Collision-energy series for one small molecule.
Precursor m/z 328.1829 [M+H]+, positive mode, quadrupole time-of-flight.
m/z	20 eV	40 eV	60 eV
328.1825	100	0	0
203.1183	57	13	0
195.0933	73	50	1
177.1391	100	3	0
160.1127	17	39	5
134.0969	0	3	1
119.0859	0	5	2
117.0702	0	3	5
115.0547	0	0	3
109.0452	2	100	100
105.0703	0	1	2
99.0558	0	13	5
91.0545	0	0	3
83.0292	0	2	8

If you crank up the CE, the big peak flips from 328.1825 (C19H23FN3O+) to 109.0452 (C7H6F+).
Question: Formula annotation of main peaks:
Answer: 203.1183 C12H15N2O+, 195.0933 C10H12FN2O+, 177.1391 C11H17N2+, 109.0452 C7H6F+, 99.0558 C4H7N2O+
Question: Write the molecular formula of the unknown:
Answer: C19H22FN3O
Question: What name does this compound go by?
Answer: 3-[(2-fluorophenyl)methyl]-1-[2-(1,2,3,4-tetrahydroisoquinolin-2-yl)ethyl]urea
Question: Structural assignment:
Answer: O=C(NCCN1CCc2ccccc2C1)NCc1ccccc1F
